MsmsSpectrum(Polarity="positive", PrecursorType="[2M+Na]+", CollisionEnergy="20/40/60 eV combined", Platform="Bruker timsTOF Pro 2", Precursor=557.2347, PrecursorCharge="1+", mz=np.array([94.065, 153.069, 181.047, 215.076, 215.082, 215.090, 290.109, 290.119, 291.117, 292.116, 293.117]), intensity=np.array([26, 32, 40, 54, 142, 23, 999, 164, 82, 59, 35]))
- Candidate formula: C12H17N3O4
- Any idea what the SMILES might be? c1(=O)[nH]c(C(C)(C)C)nc(C)c1C(=O)NCC(=O)O
